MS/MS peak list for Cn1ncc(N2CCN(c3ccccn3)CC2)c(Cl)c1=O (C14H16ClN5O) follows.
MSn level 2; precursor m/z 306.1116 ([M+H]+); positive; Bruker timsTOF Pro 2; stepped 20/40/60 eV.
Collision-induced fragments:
78.0336|42 C5H4N+
119.0604|11 C7H7N2+
121.0763|90 C7H9N2+
132.0688|7 C8H8N2+
147.0919|58 C9H11N2+
186.0430|19 C7H9ClN3O+
270.1348|13 C14H16N5O+
306.1119|100 C14H17ClN5O+
